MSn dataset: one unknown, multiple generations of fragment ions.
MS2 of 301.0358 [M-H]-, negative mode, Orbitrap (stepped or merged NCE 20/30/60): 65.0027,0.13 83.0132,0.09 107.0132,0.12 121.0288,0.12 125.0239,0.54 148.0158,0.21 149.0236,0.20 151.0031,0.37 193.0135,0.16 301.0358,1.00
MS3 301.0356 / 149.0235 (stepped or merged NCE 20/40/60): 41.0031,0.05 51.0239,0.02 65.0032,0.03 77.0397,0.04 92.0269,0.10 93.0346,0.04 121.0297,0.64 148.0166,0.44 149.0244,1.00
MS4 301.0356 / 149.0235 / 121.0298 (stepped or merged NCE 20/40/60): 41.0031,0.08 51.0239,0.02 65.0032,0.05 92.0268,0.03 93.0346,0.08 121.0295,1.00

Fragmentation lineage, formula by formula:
C15H9O7-, minus C7H4O4 gives C8H5O3-, minus CO gives C7H5O2-
Based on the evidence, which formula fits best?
C15H10O7
Class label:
Phenylpropanoids and polyketides > Flavonoids
Annotation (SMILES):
O=c1c(O)c(-c2c(O)cccc2O)oc2cc(O)cc(O)c12
Name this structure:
Viscidulin I
